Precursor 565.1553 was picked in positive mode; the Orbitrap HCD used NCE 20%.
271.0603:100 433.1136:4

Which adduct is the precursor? [M+H]+. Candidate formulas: C26H28O14 (+0.2 ppm), C21H28ClF6N4O3P (-2.0 ppm), C16H35Cl2N10O2PS2 (-3.6 ppm); 382 CHNOPSFCl formulas within 5 ppm. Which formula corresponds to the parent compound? C26H28O14. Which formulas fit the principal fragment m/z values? 433.1136 C21H21O10+; 271.0603 C15H11O5+. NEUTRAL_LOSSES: C5H8O4 (an anhydropentose) to 433.1136. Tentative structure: O=c1cc(-c2ccc(O)cc2)oc2cc(OC3OC(CO)C(O)C(O)C3OC3OCC(O)(CO)C3O)cc(O)c12. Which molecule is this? apiin. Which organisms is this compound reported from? Petroselinum crispum, Linum salsoloides and others.
